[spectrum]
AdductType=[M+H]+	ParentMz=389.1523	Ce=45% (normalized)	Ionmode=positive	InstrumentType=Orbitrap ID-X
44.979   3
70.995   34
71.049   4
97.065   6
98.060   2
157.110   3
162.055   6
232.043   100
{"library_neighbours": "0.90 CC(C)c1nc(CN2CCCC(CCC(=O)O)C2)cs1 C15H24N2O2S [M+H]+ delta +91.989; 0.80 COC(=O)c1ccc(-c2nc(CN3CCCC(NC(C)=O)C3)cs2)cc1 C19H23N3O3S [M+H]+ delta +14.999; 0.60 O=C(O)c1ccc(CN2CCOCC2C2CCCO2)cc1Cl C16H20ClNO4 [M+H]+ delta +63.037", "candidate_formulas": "C20H24N2O4S (-1.7 ppm), C20H21F5O2 (-3.0 ppm), C19H22FN4O2P (-3.7 ppm); 64 CHNOPSFCl formulas within 5 ppm", "formula": "C20H24N2O4S", "fragments": "232.043 C12H10NO2S+, 157.110 C8H15NO2+, 97.065 C6H9O+, 71.049 C4H7O+", "rdbe": "10", "groups": "ester, methoxy, tertiary amine, benzene ring, morpholine, thiazole", "smiles": "COC(=O)c1ccc(-c2nc(CN3CCOC(C4CCCO4)C3)cs2)cc1"}
